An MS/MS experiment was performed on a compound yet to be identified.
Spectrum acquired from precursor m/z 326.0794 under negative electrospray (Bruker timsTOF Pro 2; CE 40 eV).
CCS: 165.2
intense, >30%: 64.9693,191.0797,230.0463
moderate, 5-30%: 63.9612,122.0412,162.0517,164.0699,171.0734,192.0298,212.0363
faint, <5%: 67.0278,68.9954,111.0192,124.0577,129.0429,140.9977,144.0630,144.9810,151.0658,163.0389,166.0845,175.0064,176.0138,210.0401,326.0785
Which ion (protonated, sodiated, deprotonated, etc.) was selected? [M-H]-. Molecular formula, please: C11H16F3N3O3S. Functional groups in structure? sulfonamide; trifluoromethyl. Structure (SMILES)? Cc1onc(N)c1S(=O)(=O)NC1CCC(C(F)(F)F)CC1.
